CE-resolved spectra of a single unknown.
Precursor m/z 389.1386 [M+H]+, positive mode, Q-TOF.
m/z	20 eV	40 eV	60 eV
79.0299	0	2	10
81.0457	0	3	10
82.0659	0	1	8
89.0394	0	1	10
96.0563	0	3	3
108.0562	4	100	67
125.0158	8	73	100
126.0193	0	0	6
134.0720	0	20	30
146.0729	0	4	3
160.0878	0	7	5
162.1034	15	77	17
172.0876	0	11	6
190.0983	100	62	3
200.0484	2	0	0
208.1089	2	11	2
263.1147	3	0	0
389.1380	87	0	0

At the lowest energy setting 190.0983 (C10H12N3O+) is the base peak; at the highest, 125.0158 (C7H6Cl+) is.
FRAGMENTS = 190.0983 C10H12N3O+, 172.0876 C10H10N3+, 162.1034 C9H12N3+, 134.0720 C7H8N3+, 125.0158 C7H6Cl+, 108.0562 C5H6N3+, 81.0457 C4H5N2+, 79.0299 C4H3N2+
FORMULA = C19H21ClN4O3
SMILES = O=C(O)CN(Cc1ccc(Cl)cc1)C(=O)C1CCN(c2cnccn2)CC1
